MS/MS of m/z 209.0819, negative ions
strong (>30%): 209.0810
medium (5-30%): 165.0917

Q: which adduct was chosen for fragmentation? [M-H]-
Top-ranked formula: C11H14O4
Q: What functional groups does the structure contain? ketone, phenol, benzene ring
Molecular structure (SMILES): CC(C)CC(=O)c1c(O)cc(O)cc1O
Putative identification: phlorisovalerophenone
Which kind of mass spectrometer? Orbitrap ID-X
Collision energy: NCE 20
